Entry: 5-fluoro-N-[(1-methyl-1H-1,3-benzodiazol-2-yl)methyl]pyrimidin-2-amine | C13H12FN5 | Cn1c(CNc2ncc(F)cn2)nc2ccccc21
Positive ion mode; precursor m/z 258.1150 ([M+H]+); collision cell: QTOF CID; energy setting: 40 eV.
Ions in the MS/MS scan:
77.0394 3 C6H5+
92.0502 4
103.0422 3
104.0498 2
118.0662 4
126.0466 2 C5H5FN3+
128.0502 5 C9H6N+
129.0467 3 C8H5N2+
145.0766 100 C9H9N2+
Collision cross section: 154.9
